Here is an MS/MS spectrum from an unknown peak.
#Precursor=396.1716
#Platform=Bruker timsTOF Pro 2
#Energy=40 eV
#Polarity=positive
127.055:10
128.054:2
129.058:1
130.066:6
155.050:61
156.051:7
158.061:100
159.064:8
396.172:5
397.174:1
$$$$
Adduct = [M+H]+
Neutral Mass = 395.1634
Precursor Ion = C25H22N3O2+
Fragments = 158.061 C10H8NO+; 155.050 C11H7O+; 127.055 C10H7+
Formula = C25H21N3O2
Rdbe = 17
Groups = amide, benzene ring, pyridine, piperazine
Smiles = O=C(c1cccc2ccccc12)N1CCN(C(=O)c2cccc3ncccc23)CC1
